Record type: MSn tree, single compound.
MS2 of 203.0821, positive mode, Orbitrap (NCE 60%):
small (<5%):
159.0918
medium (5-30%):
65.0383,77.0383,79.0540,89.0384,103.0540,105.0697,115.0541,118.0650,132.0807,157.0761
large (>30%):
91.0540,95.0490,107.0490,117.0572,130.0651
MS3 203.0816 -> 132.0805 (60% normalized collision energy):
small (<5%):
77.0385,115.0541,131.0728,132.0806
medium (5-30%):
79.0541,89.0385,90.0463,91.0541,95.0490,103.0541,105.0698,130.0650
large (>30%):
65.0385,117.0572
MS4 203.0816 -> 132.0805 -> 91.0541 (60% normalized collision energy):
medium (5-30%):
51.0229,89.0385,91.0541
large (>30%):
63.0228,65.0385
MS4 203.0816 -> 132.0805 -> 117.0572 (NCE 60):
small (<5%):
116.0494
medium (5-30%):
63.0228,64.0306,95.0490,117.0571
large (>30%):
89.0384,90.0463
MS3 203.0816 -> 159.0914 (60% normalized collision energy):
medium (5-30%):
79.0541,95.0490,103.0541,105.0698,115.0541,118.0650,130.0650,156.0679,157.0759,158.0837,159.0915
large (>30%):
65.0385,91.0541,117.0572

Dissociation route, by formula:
C11H11N2O2+ -(CO2)-> C10H11N2+
1. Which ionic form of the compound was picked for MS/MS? [M+H]+
2. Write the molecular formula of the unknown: C11H10N2O2
3. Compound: 3-methyl-4-(1H-pyrazol-1-yl)benzoic acid
4. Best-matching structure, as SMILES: Cc1cc(C(=O)O)ccc1-n1cccn1
